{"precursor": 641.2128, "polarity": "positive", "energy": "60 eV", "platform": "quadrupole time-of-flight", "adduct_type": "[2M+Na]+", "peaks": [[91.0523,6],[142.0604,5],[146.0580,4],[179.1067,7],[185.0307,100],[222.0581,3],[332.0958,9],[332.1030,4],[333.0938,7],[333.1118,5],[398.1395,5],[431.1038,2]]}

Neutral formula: C17H15N3O3. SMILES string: O=C(NC(Cc1ccccc1)C(=O)O)c1n[nH]c2ccccc12.
